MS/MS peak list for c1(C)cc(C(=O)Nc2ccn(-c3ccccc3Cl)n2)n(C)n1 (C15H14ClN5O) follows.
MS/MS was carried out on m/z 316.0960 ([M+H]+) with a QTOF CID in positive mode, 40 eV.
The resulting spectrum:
| mz | height | ion |
| :-: | :-: | :-: |
| 97.077 | 77 | C5H9N2+ |
| 111.000 | 4 | C6H4Cl+ |
| 117.058 | 9 |  |
| 123.056 | 52 | C6H7N2O+ |
| 138.011 | 4 |  |
| 141.045 | 6 | C9H5N2+ |
| 142.053 | 33 | C9H6N2+ |
| 149.016 | 3 |  |
| 150.011 | 10 |  |
| 152.027 | 9 |  |
| 153.023 | 7 |  |
| 157.064 | 7 |  |
| 165.022 | 4 |  |
| 177.022 | 20 | C9H6ClN2+ |
| 179.001 | 4 |  |
| 185.059 | 9 |  |
| 191.038 | 18 |  |
| 192.035 | 6 | C9H7ClN3+ |
| 220.028 | 100 | C10H7ClN3O+ |
| 298.086 | 65 | C15H13ClN5+ |
